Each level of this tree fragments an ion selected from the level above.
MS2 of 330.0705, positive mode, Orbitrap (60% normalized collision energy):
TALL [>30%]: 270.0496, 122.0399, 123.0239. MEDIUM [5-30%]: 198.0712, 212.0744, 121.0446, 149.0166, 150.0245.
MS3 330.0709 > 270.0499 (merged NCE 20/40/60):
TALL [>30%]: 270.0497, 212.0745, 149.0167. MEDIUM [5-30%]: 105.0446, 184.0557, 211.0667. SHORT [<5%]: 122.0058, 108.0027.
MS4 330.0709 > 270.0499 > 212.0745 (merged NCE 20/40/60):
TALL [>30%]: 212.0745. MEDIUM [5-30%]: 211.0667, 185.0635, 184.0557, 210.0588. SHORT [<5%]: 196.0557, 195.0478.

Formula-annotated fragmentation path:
C16H13FN3O2S+ -(C2H4O2)-> C14H9FN3S+
Question: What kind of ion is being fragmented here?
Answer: [M+H]+
Question: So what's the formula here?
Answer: C16H12FN3O2S
Question: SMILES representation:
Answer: O=C(O)CSc1nnc(-c2ccc(F)cc2)n1-c1ccccc1
